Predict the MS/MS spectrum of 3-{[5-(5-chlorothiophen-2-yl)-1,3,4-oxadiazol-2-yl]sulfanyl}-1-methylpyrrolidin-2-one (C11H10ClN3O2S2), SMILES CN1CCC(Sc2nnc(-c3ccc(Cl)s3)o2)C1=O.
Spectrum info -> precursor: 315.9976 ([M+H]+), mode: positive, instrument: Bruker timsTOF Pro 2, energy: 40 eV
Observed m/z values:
s (> 30 %): 98.0603; 99.0679; 130.0326; 142.9596
m (5–30 %): 73.0107; 86.9901; 102.0374; 184.9576; 186.9728
w (≤ 5 %): 70.0648; 72.0444; 156.9621
